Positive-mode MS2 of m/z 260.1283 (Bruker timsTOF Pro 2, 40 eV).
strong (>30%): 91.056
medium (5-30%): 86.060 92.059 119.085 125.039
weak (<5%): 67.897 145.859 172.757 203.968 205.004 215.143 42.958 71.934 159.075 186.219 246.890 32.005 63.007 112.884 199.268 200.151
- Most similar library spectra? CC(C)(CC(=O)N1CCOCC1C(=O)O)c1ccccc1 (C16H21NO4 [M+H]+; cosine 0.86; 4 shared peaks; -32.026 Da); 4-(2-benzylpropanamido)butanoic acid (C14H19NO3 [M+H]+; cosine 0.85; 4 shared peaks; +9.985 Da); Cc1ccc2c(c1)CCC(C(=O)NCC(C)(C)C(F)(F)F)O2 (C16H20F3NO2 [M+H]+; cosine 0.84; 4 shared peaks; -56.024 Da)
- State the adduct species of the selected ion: [M+H-H2O]+
- Neutral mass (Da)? 277.1314
- Which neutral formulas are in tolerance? C15H19NO4 (+0.7 ppm), C8H19N7O2S (-1.8 ppm), C16H20FNS (+5.6 ppm); 15 CHNOPSFCl formulas within 10 ppm
- What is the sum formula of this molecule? C15H19NO4
- Which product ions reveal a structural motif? 91.056 = benzyl/tropylium
- Double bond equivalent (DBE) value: 7
- Putative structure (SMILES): C1COCC(C(=O)O)N1C(=O)C(C)Cc1ccccc1
- Which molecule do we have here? 4-(2-methyl-3-phenylpropanoyl)morpholine-3-carboxylic acid
